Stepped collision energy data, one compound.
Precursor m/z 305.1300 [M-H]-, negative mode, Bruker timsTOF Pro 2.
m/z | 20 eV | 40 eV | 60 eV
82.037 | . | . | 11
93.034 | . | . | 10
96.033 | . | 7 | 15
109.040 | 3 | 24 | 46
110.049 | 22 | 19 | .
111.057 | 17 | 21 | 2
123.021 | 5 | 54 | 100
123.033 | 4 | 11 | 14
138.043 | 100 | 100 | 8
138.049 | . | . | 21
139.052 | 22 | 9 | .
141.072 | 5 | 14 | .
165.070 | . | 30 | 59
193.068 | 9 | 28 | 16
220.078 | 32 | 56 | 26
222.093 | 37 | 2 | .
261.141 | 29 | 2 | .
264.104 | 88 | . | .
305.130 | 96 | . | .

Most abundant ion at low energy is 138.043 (C6H6N2O2-); at high energy it is 123.021 (C5H3N2O2-).
What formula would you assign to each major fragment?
261.141 C18H17N2-, 193.068 C14H9O-, 141.072 C11H9-, 139.052 C6H7N2O2-, 138.049 C11H6-, 138.043 C6H6N2O2-, 123.033 C6H5NO2-, 123.021 C5H3N2O2-
MolecularFormula:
C19H18N2O2
Structure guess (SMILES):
Cc1noc(C)c1NC(=O)C1CC1c1cccc2ccccc12
Putative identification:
N-(3,5-dimethyl-1,2-oxazol-4-yl)-2-(naphthalen-1-yl)cyclopropane-1-carboxamide
